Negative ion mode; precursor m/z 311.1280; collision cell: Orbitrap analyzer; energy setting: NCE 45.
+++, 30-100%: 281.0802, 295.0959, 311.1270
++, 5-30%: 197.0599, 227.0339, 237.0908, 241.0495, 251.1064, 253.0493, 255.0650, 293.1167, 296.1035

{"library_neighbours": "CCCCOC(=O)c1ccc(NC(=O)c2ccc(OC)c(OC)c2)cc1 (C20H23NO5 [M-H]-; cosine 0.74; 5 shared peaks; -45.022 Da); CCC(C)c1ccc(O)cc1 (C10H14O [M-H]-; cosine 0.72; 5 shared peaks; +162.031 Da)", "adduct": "[M-H]-", "formula": "C19H20O4", "fragments": "296.1035 C18H16O4-; 295.0959 C18H15O4-; 293.1167 C19H17O3-; 281.0802 C17H13O4-; 253.0493 C15H9O4-; 241.0495 C14H9O4-; 227.0339 C13H7O4-; 197.0599 C13H9O2-", "class": "Phenylpropanoids and polyketides > Coumarins and derivatives > Pyranocoumarins", "smiles": "C(=C)C(C)(C)c1c2c(c(O)c3ccc(=O)oc13)C=CC(C)(C)O2", "name": "nor-Dentatin", "reported_from": "Clausena excavata, Citrus trifoliata, Paramignya monophylla, Clausena harmandiana, among others"}
